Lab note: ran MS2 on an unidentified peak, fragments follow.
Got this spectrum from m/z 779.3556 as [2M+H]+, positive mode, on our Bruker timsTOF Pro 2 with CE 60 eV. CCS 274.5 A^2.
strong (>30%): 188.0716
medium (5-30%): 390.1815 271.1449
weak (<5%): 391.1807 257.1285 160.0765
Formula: C23H23N3O3
Smiles: O=C1CCCN1c1cccc(C(=O)N2CCCCC2c2nc3ccccc3o2)c1
